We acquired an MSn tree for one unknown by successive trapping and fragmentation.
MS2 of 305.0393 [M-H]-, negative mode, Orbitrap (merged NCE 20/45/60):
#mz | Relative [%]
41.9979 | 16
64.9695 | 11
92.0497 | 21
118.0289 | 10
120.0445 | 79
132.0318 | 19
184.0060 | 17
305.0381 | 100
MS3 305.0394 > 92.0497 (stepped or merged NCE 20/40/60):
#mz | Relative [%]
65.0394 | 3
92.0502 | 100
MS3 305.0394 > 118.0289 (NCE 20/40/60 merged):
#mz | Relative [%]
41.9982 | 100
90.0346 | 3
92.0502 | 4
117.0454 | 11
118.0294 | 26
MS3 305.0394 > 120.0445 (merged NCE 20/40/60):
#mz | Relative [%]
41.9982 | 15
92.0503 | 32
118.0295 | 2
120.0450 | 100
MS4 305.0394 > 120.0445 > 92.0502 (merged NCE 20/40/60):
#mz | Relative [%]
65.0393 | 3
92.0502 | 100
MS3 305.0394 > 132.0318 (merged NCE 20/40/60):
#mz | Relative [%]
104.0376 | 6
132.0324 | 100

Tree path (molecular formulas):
C14H10FN2O3S- -(C8H4FNO3S)-> C6H6N-
C14H10FN2O3S- -(C7H6FNO2S)-> C7H4NO-
formula	C14H11FN2O3S
smiles	O=C1Nc2ccccc2S(=O)(=O)N1Cc1ccc(F)cc1
